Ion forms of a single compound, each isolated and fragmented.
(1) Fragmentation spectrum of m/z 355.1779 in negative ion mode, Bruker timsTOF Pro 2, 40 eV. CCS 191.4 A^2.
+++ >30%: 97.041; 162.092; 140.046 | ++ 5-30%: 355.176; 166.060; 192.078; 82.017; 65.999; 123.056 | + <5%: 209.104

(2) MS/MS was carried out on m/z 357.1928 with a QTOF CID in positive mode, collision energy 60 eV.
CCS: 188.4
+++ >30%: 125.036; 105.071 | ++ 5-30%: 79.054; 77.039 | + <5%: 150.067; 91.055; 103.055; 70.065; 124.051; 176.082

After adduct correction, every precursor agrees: 356.1852 from 355.1779 as [M-H]-, 356.1855 from 357.1928 as [M+H]+.
1. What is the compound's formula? C19H24N4O3
2. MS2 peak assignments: from the [M-H]- precursor, 192.078 C9H10N3O2-; 166.060 C7H8N3O2-; 162.092 C10H12NO-; 140.046 C5H6N3O2-; 97.041 C4H5N2O-
3. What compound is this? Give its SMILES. CC(CC(=O)NC1CC(NC(=O)c2cc(O)n(C)n2)C1)c1ccccc1
